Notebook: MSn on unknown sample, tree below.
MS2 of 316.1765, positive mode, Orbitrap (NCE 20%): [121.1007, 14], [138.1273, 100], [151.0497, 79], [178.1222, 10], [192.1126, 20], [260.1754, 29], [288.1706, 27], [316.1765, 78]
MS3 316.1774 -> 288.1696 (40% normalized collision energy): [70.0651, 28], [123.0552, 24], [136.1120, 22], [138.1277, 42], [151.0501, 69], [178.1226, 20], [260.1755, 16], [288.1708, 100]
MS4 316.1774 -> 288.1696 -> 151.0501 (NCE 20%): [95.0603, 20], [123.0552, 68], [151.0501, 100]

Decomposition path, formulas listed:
C16H22N5O2+ -(N2)-> C16H22N3O2+
{"adduct": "[M+H]+", "formula": "C16H21N5O2", "smiles": "Cc1cn2nnc(C(=O)N3CCCC3C3CCCC3)c2c(=O)[nH]1"}
